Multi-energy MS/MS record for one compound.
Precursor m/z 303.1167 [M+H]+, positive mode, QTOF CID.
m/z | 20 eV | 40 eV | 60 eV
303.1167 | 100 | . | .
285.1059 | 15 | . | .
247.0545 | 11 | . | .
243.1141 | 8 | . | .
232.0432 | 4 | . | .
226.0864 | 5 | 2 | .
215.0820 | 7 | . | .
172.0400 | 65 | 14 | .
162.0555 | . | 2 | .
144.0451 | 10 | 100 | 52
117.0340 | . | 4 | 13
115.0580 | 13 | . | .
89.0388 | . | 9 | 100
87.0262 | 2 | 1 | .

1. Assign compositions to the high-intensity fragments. 285.1059 C16H17N2OS+; 247.0545 C12H11N2O2S+; 172.0400 C10H6NO2+; 144.0451 C9H6NO+; 115.0580 C6H11S+
2. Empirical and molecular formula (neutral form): C16H18N2O2S
3. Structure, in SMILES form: c12ccccc1cc(C(=O)N1CCSC(C)(C)C1)[nH]c2=O
